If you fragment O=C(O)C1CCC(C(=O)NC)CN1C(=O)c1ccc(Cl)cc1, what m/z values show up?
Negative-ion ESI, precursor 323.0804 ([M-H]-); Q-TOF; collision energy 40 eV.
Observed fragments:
strong (>30%): 111.0007 [C6H4Cl-] 222.0693 [C12H13ClNO-]
medium (5-30%): 110.0615 [C6H8NO-] 112.0767 [C6H10NO-] 154.0072 [C7H5ClNO-] 168.0219 [C8H7ClNO-] 180.0222 [C9H7ClNO-] 204.0587 [C12H11ClN-]
